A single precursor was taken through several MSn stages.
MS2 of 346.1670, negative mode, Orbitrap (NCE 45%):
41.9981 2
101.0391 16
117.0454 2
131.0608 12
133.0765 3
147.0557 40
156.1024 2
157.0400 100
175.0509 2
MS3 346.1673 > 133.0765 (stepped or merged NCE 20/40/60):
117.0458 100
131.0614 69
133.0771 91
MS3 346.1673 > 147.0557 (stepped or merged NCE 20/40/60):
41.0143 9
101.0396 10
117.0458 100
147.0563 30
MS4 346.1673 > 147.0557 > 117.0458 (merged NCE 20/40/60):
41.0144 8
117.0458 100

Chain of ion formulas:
C20H20N5O- -(C12H11N3O)-> C8H9N2-
C20H20N5O- -(C12H13N3)-> C8H7N2O- -(CH2O)-> C7H5N2-
- Adduct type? [M-H]-
- Identify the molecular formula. C20H21N5O
- Annotated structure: O=C(Cc1[nH]nc2ccccc12)N1Cc2ncccc2N2CCCC2C1
